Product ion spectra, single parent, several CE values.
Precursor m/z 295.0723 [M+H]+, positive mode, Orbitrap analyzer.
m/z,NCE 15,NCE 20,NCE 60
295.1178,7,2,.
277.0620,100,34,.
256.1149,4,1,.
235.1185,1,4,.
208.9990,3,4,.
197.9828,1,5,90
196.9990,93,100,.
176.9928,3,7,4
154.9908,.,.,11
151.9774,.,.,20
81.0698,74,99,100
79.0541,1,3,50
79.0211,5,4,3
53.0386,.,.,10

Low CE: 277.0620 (C11H12F3N2OS+) most intense. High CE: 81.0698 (C6H9+) most intense.
{"fragments": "277.0620 C11H12F3N2OS+, 196.9990 C5H4F3N2OS+, 151.9774 C4HF3NS+, 81.0698 C6H9+, 79.0541 C6H7+", "formula": "C11H13F3N2O2S", "smiles": "O=C(NCC1(O)CCCC1)c1ncsc1C(F)(F)F"}
